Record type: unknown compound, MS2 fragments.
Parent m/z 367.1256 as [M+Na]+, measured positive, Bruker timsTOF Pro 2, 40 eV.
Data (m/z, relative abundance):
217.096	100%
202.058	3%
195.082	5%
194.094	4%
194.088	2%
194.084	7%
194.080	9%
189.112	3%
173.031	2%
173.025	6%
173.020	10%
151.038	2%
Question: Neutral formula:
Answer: C18H20N2O5
Question: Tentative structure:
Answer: COc1ccc(C(=O)NCCOc2cccc(NC(C)=O)c2)c(O)c1
